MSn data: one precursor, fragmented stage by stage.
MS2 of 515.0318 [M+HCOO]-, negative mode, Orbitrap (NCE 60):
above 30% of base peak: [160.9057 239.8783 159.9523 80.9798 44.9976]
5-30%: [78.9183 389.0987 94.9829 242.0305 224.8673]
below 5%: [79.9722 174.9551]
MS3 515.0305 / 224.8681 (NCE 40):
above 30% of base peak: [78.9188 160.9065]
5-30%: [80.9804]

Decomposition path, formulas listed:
C20H24BrN2O5S2-, minus C16H22N2O3 gives C4H2BrO2S2-
What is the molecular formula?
C19H23BrN2O3S2
What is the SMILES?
Cc1ccccc1CNC(=O)C1(C)CCN(S(=O)(=O)c2ccc(Br)s2)CC1
Proposed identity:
1-[(5-BROMOTHIOPHEN-2-YL)SULFONYL]-4-METHYL-N-[(2-METHYLPHENYL)METHYL]PIPERIDINE-4-CARBOXAMIDE
